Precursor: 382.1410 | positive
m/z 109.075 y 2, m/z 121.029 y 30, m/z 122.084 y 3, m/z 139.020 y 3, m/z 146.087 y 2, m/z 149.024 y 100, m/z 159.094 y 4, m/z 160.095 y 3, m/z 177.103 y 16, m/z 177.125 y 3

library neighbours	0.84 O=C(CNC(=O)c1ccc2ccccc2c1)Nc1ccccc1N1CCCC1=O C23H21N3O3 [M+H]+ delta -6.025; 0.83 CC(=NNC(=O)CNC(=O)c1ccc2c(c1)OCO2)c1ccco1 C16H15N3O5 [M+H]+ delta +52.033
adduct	[M+H]+
formula	C20H19N3O5
rdbe	13
groups	amide, lactam, benzene ring
name	2-[(1,3-dioxaindan-5-yl)formamido]-N-[3-(2-oxopyrrolidin-1-yl)phenyl]acetamide
smiles	c1cc(C(=O)NCC(=O)Nc2cccc(N3CCCC3=O)c2)cc2c1OCO2
instrument	Bruker timsTOF Pro 2
collision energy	60 eV
ccs	186.4
